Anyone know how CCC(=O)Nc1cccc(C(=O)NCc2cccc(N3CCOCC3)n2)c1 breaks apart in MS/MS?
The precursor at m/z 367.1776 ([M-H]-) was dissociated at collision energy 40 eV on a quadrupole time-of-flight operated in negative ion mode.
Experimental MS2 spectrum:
92.050 9 C6H6N-
94.030 8
148.076 45 C9H10NO-
148.087 7 C8H10N3-
242.094 100
267.126 29 C15H15N4O-
311.150 6 C17H19N4O2-
367.178 47 C20H23N4O3-
